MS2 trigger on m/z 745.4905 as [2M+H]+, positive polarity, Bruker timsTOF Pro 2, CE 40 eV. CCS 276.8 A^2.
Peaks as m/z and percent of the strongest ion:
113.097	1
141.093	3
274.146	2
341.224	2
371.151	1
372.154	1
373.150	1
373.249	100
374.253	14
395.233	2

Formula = C22H32N2O3
Smiles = COCCC1(C(=O)Nc2ccc(C(=O)N3CCCCC3C)cc2C)CCC1
